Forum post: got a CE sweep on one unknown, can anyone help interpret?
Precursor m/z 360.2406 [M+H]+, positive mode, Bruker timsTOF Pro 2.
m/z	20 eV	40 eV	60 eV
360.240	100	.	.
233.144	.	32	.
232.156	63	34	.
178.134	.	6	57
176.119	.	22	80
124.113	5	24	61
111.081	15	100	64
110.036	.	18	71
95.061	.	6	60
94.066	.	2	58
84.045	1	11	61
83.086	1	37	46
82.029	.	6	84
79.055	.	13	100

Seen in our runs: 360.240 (C19H30N5O2+) tops the low-energy scan, 79.055 (C6H7+) tops the high-energy scan.
Q: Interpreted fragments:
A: 233.144 C14H19NO2+, 232.156 C12H18N5+, 124.113 C8H14N+, 111.081 C7H11O+, 110.036 C4H4N3O+, 94.066 C6H8N+, 84.045 C4H6NO+, 83.086 C6H11+
Q: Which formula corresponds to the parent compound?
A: C19H29N5O2
Q: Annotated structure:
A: CC(C)C1(C(=O)NCC2CC3(CCC3)CN2C(=O)c2cn(C)nn2)CC1
